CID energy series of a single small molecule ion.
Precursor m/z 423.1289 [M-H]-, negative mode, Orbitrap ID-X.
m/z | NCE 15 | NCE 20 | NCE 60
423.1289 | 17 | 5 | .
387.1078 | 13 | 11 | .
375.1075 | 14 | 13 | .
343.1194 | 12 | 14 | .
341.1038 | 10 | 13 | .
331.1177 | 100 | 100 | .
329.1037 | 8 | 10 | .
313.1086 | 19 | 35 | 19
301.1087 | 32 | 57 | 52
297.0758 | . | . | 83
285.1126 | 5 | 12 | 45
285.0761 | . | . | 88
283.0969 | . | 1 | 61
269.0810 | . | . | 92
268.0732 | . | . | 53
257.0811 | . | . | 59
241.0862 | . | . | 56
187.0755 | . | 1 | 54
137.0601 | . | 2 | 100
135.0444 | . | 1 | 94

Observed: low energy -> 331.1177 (C18H19O6-) base peak; high energy -> 137.0601 (C8H9O2-) base peak.
Q: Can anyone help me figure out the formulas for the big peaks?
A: 387.1078 C20H19O8-, 375.1075 C19H19O8-, 343.1194 C19H19O6-, 341.1038 C19H17O6-, 331.1177 C18H19O6-, 313.1086 C18H17O5-, 301.1087 C17H17O5-, 297.0758 C17H13O5-
Q: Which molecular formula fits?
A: C20H24O10
Q: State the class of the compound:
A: Lipids and lipid-like molecules > Prenol lipids
Q: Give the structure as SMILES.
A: CC1=CC(=O)C(O)C2(C)C1CC1OC(=O)C(O)C3(O)C4(CO4)C(O)C4(O)OCC13C42
Q: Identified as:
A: Pasakbumin b
